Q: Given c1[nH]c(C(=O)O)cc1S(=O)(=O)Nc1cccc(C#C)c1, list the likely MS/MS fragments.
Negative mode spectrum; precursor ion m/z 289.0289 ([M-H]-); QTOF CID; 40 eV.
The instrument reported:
66.0348 2;
81.0216 21;
101.0396 3;
109.0165 4;
114.0346 23;
115.0423 100;
116.0499 33;
128.9889 16;
141.0456 21;
180.0695 5;
181.0759 4
Ion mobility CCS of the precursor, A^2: 161.3
